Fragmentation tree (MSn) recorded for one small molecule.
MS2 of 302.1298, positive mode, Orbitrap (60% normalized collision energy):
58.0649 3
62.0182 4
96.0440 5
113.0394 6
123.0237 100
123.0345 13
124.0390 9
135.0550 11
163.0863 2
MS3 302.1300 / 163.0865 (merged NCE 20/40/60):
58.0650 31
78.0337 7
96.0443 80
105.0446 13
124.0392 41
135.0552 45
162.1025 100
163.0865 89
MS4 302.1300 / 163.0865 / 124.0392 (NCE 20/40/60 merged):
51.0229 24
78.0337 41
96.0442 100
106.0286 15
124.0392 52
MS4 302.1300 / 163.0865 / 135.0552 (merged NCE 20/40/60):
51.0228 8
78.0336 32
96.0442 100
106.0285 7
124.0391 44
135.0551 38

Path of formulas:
C16H17FN3O2+, minus C7H6FNO gives C9H11N2O+, minus C2H4 gives C7H7N2O+
Identify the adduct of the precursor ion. [M+H]+. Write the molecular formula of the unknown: C16H16FN3O2. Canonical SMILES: O=C(NCCCNC(=O)c1ccccn1)c1ccc(F)cc1.
